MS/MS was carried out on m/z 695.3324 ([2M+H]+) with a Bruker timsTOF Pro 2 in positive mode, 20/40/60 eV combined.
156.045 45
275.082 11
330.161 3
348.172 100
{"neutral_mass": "347.1634", "formula": "C21H21N3O2", "groups": "amide; benzene ring; pyridine", "smiles": "CCN(CC)C(=O)c1ccc(NC(=O)c2cccc3cccnc23)cc1"}
